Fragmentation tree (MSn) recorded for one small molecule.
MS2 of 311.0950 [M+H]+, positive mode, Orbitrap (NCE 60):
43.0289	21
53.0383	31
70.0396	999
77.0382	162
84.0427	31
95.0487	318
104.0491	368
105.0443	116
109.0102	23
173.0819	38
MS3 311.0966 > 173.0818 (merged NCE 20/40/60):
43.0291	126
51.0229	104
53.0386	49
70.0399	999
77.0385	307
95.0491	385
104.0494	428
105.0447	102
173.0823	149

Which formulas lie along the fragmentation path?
C16H15N4OS+ -(C7H6OS)-> C9H9N4+
FORMULA	C16H14N4OS
SMILES	O=C(Nn1cnnc1)C(Sc1ccccc1)c1ccccc1
